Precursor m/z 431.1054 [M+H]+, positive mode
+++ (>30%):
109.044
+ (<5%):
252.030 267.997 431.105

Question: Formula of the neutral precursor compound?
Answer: C19H18F4N2O3S
Question: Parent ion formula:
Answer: C19H19F4N2O3S+
Question: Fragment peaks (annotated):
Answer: 109.044 C7H6F+
Question: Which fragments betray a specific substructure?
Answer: 109.044 = fluorobenzyl
Question: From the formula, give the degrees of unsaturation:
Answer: 10
Question: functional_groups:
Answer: lactam; sulfonamide; benzene ring; trifluoromethyl; aryl fluoride
Question: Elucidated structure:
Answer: c1(F)ccc(CN2CC(CNS(=O)(=O)c3cccc(C(F)(F)F)c3)CC2=O)cc1
Question: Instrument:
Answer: Orbitrap ID-X
Question: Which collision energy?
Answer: 30% (normalized)
